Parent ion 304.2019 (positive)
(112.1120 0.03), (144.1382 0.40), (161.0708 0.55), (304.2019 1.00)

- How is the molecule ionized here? [M+H]+
- Empirical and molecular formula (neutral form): C17H25N3O2
- Main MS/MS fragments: 161.0708 C9H9N2O+, 144.1382 C8H18NO+, 112.1120 C7H14N+
- Inferred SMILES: COC1CCN(C(=O)Nc2cccc(C3CC3)n2)CC1(C)C
- MS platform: Orbitrap ID-X
- CE: NCE 20
